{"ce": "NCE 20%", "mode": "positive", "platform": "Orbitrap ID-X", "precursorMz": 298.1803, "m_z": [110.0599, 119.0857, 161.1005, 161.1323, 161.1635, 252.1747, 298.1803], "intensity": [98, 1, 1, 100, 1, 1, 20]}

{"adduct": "[M+H]+", "formula": "C19H23NO2", "fragments": "161.1323 C12H17+; 110.0599 C6H8NO+", "class": "Lipids and lipid-like molecules > Prenol lipids > Monoterpenoids", "name": "ibuprofen piconol", "smiles": "CC(C)Cc1ccc(C(C)C(=O)OCc2ccccn2)cc1"}
